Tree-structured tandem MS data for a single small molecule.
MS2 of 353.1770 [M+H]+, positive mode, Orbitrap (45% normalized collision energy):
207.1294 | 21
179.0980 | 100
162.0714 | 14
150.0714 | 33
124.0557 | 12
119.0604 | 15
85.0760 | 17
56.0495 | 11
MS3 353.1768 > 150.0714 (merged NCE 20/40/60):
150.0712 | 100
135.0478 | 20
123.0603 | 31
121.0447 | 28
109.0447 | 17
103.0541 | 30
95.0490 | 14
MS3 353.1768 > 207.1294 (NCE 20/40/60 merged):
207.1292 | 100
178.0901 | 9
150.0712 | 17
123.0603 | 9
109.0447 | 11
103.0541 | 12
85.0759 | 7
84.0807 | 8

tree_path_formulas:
C20H22FN4O+ -(C11H13N3O)-> C9H9FN+
C20H22FN4O+ -(C8H6N2O)-> C12H16FN2+
Formula: C20H21FN4O
Smiles: CC(C(=O)N1CCNC(c2cccc(F)c2)C1)n1cnc2ccccc21
